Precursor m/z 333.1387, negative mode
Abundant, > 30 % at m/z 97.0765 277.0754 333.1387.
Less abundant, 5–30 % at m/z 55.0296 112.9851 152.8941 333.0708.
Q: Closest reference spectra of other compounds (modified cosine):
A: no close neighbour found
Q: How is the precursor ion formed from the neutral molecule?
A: [M-H]-
Q: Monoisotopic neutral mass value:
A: 334.1463
Q: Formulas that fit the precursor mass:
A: C15H24ClFN2O3 (+0.1 ppm), C16H22N4O2S (-1.1 ppm), C13H20F2N4O4 (+2.1 ppm), C12H25ClF2N2O4 (-3.3 ppm), C8H21ClF2N8O2 (+4.7 ppm); 26 CHNOPSFCl formulas within 5 ppm
Q: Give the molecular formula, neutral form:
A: C16H22N4O2S
Q: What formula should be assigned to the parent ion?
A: C16H21N4O2S-
Q: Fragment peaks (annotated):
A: 277.0754 C12H13N4O2S-
Q: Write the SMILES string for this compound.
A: CCCCn1c(CNC(=O)c2ccc(OC)cc2)nnc1SC
Q: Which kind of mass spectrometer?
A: Orbitrap ID-X
Q: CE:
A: stepped or merged NCE 20/30/60
